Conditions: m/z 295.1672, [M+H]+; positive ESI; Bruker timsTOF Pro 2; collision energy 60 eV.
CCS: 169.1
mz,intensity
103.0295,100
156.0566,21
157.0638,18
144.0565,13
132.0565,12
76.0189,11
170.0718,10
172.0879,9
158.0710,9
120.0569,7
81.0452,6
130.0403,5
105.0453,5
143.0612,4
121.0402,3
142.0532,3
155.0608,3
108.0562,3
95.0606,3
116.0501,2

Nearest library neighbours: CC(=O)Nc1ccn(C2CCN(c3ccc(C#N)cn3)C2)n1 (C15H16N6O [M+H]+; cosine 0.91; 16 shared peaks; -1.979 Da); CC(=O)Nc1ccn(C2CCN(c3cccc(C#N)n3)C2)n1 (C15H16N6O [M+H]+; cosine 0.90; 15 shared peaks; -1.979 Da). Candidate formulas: C13H27FN2S2 (-0.2 ppm), C13H19FN6O (-1.7 ppm), C16H18N6 (+2.1 ppm), C12H23FN2O5 (+2.8 ppm), C13H22N6S (-9.3 ppm); 21 CHNOPSFCl formulas within 10 ppm. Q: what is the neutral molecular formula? C16H18N6. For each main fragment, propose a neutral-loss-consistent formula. 157.0638 C9H7N3+; 156.0566 C9H6N3+; 144.0565 C8H6N3+; 132.0565 C7H6N3+; 103.0295 C6H3N2+. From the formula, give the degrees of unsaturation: 11. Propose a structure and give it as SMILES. CN(Cc1ncccn1)C1CCN(c2ccc(C#N)cn2)C1.
